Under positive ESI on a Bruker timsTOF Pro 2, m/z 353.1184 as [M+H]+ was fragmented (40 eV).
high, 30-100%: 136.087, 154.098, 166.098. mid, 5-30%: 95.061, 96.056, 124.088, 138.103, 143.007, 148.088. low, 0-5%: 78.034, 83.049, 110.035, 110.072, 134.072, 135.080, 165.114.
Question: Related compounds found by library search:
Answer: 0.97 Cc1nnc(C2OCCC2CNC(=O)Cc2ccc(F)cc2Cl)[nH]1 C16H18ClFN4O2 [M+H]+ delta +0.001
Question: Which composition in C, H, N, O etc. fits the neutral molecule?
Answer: C16H18ClFN4O2
Question: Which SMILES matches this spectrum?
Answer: C(=O)(Cc1cccc(Cl)c1F)NCC1CCOC1c1nnc(C)[nH]1
